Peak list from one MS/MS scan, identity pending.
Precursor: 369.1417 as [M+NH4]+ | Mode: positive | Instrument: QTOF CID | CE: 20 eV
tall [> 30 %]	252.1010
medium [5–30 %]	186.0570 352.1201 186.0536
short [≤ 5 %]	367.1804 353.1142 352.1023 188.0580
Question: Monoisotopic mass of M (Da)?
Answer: 351.1082
Question: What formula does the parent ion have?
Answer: C18H20F3N2O3+
Question: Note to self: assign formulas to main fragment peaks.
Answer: 252.1010 C16H14NO2+, 186.0536 C9H7F3N+
Question: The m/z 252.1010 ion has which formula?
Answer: C16H14NO2+
Question: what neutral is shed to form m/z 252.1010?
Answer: C2H6F3NO
Question: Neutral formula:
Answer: C18H16F3NO3
Question: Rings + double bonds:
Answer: 10
Question: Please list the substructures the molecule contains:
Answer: imide, benzene ring, trifluoromethyl
Question: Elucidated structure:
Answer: c1c(COCC(F)(F)F)cccc1N1C(=O)C2C3C=CC(C3)C2C1=O
